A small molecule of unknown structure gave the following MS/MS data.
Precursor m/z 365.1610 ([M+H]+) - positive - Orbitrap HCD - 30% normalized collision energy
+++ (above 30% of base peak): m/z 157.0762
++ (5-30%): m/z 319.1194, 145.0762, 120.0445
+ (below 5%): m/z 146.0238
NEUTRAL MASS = 364.1535
PRECURSOR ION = C20H21N4O3+
FRAGMENTS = 319.1194 C18H15N4O2+, 157.0762 C10H9N2+, 145.0762 C9H9N2+, 120.0445 C7H6NO+
NEUTRAL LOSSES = C2H6O (ethanol) to 319.1194
FORMULA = C20H20N4O3
RDBE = 13
GROUPS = ester; urea; benzene ring; pyrazole
SMILES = CCOC(=O)c1ccc(NC(=O)NCc2ccc(-n3cccn3)cc2)cc1
